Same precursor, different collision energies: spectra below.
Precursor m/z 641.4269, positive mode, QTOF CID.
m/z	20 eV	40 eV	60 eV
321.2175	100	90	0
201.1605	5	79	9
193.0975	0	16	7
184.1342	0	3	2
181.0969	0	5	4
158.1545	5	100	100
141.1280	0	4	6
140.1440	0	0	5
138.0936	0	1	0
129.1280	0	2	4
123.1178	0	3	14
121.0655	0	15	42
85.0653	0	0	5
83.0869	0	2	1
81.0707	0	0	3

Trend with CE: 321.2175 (C18H29N2O3+) dominant early, 158.1545 (C9H20NO+) dominant late.
Which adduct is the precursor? [2M+H]+
Elemental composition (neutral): C18H28N2O3
Predicted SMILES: C1COC(C(C)(C)C)C1CNC(=O)NC(C)c1cccc(O)c1
